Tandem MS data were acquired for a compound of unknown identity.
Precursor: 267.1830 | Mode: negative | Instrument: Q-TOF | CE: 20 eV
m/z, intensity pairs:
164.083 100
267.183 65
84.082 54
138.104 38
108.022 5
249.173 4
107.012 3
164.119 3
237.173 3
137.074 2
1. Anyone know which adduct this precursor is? [M-H]-
2. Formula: C13H24N4O2
3. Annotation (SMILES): CC(C)Cn1cc(NC(=O)N(CCO)C(C)C)cn1
